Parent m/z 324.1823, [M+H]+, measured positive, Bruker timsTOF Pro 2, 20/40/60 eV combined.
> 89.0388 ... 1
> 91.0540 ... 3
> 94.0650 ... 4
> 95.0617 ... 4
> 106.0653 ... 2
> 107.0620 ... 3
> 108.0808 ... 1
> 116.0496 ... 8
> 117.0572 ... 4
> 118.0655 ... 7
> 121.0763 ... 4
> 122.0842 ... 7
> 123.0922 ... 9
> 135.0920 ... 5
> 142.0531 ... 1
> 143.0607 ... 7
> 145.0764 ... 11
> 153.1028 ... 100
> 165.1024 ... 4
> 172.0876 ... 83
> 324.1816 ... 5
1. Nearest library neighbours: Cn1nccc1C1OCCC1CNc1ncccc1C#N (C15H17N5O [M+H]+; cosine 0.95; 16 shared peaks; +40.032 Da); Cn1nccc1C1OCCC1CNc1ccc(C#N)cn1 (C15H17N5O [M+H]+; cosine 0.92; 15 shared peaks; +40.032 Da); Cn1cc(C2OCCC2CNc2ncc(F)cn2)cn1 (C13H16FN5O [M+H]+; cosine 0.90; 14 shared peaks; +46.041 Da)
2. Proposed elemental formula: C18H21N5O
3. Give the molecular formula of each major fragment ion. 172.0876 C10H10N3+, 153.1028 C8H13N2O+, 145.0764 C9H9N2+, 123.0922 C7H11N2+, 116.0496 C8H6N+
4. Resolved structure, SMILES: Cn1nccc1C1OCCC1CNc1nc2c(cc1C#N)CCC2
